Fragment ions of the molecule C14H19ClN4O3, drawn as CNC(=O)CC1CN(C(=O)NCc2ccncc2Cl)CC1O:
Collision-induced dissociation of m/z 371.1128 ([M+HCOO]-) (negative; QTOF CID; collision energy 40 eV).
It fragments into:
    82.0663/38
    126.0569/20
    127.0870/50
    137.0723/65
    139.0877/677
    155.0822/104
    157.0987/1000
    167.0020/36
